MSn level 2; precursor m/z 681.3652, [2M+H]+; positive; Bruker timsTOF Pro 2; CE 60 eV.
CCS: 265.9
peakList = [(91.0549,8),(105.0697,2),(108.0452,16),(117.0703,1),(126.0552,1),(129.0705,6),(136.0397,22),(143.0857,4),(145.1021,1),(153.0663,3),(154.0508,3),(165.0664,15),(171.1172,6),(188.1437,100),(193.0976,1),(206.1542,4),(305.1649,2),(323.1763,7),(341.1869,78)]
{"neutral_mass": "340.1787", "formula": "C20H24N2O3", "precursor_ion": "C40H49N4O6+", "fragments": "341.1869 C20H25N2O3+, 188.1437 C13H18N+, 136.0397 C7H6NO2+", "diagnostic_ions": "91.0549 = benzyl/tropylium", "smiles": "Cc1cc(O)nc(C(=O)N2CCC(CO)(Cc3ccccc3)CC2)c1"}
